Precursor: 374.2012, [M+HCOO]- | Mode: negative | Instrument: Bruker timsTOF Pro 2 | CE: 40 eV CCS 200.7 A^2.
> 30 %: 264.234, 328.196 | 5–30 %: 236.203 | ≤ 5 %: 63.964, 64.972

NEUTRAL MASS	329.2025
PRECURSOR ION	C18H32NO5S-
FRAGMENTS	328.196 C17H30NO3S-; 264.234 C17H30NO-; 236.203 C15H26NO-
NEUTRAL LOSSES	CH2O2 (formic acid from the adduct) to 328.196
FORMULA	C17H31NO3S
RDBE	3
GROUPS	amide, sulfone
SMILES	CCC(C)(C)C1CCC(NC(=O)C2CCS(=O)(=O)CC2)CC1
